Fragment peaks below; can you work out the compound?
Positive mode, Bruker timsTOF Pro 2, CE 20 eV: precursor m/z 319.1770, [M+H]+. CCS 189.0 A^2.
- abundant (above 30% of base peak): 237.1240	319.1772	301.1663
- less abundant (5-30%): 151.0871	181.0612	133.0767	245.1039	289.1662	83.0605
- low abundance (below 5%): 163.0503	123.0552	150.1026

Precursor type [M+H]+; M(neutral) = 319.1770 - 1.0073 = 318.1697 Da.
Candidate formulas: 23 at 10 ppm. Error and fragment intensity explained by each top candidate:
C9H22N10OS -0.5 ppm, 100%
C16H22N4O3 +1.7 ppm, 100%
C11H23ClN8O +4.4 ppm, 92%
C10H23N8O2P +4.9 ppm, 98%
Result: C16H22N4O3 (+1.7 ppm, RDBE 8). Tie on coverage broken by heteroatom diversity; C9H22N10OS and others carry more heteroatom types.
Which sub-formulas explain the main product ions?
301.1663 C16H21N4O2+, loss of water (H2O)
237.1240 C12H17N2O3+, loss of C4H6N2
181.0612 C8H9N2O3+, loss of C8H14N2
151.0871 C8H11N2O+, loss of C8H12N2O2
133.0767 C8H9N2+, loss of C8H14N2O3
Substructures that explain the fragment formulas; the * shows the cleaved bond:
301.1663 *CCC(NC(=O)c1cc(C(C)CC)no1)C(*)c1cnn(C)c1
237.1240 *C1OCCC1NC(=O)c1cc(C(C)CC)no1
181.0612 *c1cc(C(=O)NC2CCOC2*)on1
151.0871 *C1CCOC1c1cnn(C)c1
Formula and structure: C16H22N4O3; CCC(C)c1cc(C(=O)NC2CCOC2c2cnn(C)c2)on1
